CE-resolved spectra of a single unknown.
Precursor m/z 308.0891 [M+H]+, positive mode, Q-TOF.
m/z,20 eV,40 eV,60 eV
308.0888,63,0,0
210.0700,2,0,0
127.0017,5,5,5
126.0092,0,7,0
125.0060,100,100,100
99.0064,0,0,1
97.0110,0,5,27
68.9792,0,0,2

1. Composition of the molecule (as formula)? C14H17N3OS2
2. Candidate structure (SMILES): Cc1csc(N2CCN(C(=O)c3sccc3C)CC2)n1
